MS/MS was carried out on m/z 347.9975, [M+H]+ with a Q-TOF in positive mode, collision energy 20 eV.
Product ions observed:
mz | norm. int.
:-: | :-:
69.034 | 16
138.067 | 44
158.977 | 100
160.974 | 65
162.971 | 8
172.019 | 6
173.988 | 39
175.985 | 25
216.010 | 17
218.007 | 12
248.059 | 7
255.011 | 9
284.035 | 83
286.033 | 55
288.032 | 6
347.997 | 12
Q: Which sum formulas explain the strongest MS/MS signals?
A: 158.977 C7H5Cl2+
Q: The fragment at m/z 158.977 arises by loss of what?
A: C5H7N3O3S
Q: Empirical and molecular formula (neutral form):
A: C12H11Cl2N3O3S
Q: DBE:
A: 8
Q: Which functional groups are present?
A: aniline nitrogen, sulfonamide, benzene ring, aryl chloride
Q: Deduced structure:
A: O=S(=O)(Cc1ccc(Cl)c(Cl)c1)Nc1noc(C2CC2)n1
